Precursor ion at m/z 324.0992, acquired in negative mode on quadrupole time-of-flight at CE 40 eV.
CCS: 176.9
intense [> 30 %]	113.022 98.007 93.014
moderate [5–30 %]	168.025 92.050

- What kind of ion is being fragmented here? [M-H]-
- Which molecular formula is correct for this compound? C15H17F2N3OS
- Best-matching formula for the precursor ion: C15H16F2N3OS-
- Putative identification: 1-[(3,5-difluorophenyl)methyl]-3-[1-(4-methyl-1,3-thiazol-2-yl)propyl]urea
- Annotation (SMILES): CCC(NC(=O)NCc1cc(F)cc(F)c1)c1nc(C)cs1
